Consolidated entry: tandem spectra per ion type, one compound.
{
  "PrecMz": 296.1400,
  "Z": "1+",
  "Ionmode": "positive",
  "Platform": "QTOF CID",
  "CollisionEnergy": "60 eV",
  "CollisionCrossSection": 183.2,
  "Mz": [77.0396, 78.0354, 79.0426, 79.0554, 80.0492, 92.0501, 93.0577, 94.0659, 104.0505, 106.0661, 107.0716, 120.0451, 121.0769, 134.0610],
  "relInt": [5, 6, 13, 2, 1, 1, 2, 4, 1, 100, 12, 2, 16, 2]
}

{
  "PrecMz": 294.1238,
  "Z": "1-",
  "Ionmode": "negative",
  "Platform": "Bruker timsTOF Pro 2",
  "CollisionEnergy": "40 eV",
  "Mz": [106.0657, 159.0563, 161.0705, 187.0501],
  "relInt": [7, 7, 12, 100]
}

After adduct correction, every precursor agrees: 295.1327 from 296.1400 as [M+H]+; 295.1311 from 294.1238 as [M-H]-.
Suggest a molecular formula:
C17H17N3O2
What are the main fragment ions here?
from the [M+H]+ precursor, 121.0769 C7H9N2+; 106.0661 C7H8N+; 79.0426 C5H5N+; 78.0354 C5H4N+; 77.0396 C6H5+
Output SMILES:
CC(C(=O)Nc1ccc2c(c1)NC(=O)CC2)c1cccnc1
